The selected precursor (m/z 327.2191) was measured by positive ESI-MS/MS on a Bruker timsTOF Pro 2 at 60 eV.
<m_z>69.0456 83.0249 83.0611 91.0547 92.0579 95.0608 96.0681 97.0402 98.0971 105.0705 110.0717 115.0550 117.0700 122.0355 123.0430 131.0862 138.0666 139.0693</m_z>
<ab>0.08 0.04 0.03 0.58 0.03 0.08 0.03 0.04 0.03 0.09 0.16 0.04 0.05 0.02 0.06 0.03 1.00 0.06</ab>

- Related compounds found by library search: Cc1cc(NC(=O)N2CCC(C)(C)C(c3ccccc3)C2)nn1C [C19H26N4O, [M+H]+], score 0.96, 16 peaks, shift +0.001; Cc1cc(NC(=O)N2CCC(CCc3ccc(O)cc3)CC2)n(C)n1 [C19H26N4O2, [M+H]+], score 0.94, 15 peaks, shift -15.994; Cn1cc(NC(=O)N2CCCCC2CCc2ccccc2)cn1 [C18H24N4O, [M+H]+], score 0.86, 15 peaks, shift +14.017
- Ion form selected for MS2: [M+H]+
- Give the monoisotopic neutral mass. 326.2107
- Give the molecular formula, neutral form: C19H26N4O
- MS2 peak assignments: 138.0666 C6H8N3O+, 110.0717 C5H8N3+, 105.0705 C8H9+, 91.0547 C7H7+, 69.0456 C3H5N2+
- Ring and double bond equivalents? 9
- 2D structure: c1ccccc1C1CN(C(=O)Nc2c(C)cnn2C)CCC1(C)C
